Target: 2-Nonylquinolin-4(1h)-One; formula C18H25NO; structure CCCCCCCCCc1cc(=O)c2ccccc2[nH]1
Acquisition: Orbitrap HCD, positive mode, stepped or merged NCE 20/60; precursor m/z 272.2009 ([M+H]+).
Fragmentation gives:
over 30% at m/z 159.0677, 272.2009.
5 to 30% at m/z 172.0756.
up to 5% at m/z 160.0755, 173.0834, 186.0913.
